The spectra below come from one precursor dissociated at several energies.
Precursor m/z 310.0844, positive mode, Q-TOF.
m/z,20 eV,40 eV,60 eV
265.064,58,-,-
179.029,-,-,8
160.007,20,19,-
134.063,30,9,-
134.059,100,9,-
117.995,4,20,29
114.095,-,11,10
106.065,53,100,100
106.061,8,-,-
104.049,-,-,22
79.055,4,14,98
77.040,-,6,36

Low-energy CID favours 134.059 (C8H8NO+), whereas high-energy CID favours 106.065 (C7H8N+).
Adduct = [M+H]+
Formula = C13H15N3O4S
Smiles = Cc1noc(C)c1S(=O)(=O)NC(C(N)=O)c1ccccc1
